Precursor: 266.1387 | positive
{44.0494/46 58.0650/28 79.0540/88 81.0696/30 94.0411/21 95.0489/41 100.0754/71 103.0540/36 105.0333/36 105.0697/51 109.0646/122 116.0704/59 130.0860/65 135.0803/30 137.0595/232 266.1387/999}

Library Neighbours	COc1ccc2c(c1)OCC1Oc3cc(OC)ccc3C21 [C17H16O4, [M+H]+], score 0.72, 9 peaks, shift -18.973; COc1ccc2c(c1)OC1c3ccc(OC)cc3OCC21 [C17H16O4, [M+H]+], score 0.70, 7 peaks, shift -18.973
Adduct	[M+H]+
Neutral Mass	265.1314
Formula	C14H19NO4
Fragments	137.0595 C8H9O2+, 109.0646 C7H9O+, 79.0540 C6H7+
Smiles	COc1ccc2c(c1)CC(CN1CC(O)C(O)C1)O2
Instrument	Orbitrap ID-X
Collision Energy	merged NCE 15/20/45/60
